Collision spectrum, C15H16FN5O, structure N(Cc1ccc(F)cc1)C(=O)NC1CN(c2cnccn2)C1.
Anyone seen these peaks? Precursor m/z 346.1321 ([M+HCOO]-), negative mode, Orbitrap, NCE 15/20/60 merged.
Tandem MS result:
strong (>30%): 44.9976 300.1256 [C15H15FN5O-]
medium (5-30%): 41.9980 [CNO-] 94.0404 [C4H4N3-] 149.0824 167.0617 346.1309
